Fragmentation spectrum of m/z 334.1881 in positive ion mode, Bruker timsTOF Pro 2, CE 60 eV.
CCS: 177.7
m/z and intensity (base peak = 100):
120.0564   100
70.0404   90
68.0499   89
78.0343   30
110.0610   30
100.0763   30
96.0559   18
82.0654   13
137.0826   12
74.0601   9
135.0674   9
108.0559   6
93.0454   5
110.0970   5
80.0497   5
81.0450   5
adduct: [M+H]+
formula: C16H23N5O3
rdbe: 8
name: 2-(3,5-diethyl-1,2-oxazol-4-yl)-1-[(2S,4R)-4-methoxy-2-(1H-1,2,4-triazol-5-yl)pyrrolidin-1-yl]ethan-1-one
smiles: CCc1noc(CC)c1CC(=O)N1CC(OC)CC1c1ncn[nH]1
